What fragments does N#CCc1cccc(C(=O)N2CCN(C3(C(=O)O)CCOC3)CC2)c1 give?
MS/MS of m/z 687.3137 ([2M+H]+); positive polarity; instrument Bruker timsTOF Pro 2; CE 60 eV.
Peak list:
344.162 81 C18H22N3O4+
298.156 100 C17H20N3O2+
213.103 10 C13H13N2O+
187.088 8 C11H11N2O+
155.119 29 C8H15N2O+
144.045 64 C9H6NO+
116.050 3 C8H6N+
